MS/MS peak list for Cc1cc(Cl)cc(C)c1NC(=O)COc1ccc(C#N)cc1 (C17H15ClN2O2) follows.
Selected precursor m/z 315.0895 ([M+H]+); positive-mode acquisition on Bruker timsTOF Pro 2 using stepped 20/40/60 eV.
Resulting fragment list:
(102.0341 211) (C7H4N+), (132.0448 332) (C8H6NO+), (154.0426 1000) (C8H9ClN+), (161.0840 244), (168.0582 250) (C9H11ClN+), (197.0611 139), (315.0906 341) (C17H16ClN2O2+)
